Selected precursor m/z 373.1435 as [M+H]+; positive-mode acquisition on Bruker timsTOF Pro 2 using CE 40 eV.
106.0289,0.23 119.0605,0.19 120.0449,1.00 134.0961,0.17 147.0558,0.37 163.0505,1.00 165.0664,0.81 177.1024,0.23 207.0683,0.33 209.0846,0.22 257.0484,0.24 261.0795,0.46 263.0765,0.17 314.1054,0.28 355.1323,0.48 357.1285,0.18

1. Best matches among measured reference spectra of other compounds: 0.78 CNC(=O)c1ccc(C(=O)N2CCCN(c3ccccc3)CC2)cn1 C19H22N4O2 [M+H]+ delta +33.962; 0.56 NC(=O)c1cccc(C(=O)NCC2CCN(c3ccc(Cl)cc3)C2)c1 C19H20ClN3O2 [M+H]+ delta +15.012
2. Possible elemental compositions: C13H22F6O5 (-2.5 ppm), C19H21ClN4O2 (+2.5 ppm), C10H22F5N4O3P (+3.4 ppm), C16H21FN2O7 (+7.9 ppm); 106 CHNOPSFCl formulas within 10 ppm
3. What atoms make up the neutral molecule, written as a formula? C19H21ClN4O2
4. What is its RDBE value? 11
5. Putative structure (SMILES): CNC(=O)c1ccc(C(=O)N2CCCN(c3ccccc3Cl)CC2)cn1
